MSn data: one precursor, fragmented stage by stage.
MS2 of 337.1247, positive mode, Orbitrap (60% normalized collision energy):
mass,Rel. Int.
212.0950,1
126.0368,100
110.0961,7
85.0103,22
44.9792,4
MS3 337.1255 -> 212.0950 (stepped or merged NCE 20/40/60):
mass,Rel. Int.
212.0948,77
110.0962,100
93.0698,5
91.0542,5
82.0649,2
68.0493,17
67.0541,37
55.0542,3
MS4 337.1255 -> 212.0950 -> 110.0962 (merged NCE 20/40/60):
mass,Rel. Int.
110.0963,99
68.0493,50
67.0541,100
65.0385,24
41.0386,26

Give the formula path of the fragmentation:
C16H22ClN4S+ -(C6H7NS)-> C10H15ClN3+ -(C3H3ClN2)-> C7H12N+
Note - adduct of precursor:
[M+H]+
Provide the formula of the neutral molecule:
C16H21ClN4S
Which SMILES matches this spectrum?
Cc1nc(C)c(CN2C3CCC2CC(n2cc(Cl)cn2)C3)s1
